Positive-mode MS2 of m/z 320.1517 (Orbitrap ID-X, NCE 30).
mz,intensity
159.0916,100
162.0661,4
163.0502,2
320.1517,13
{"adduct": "[M+H]+", "candidate_formulas": "C10H19ClFN9 (+2.6 ppm), C10H21F4N5S (-3.0 ppm), C18H17N5O (+3.5 ppm), C12H19F2N5O3 (-3.7 ppm); 17 CHNOPSFCl formulas within 5 ppm", "formula": "C18H17N5O", "fragments": "162.0661 C8H8N3O+, 159.0916 C10H11N2+", "smiles": "Cn1c(CCNC(=O)c2cn3ccccc3n2)nc2ccccc21", "name": "N-[2-(1-METHYL-1H-1,3-BENZODIAZOL-2-YL)ETHYL]IMIDAZO[1,2-A]PYRIDINE-2-CARBOXAMIDE"}
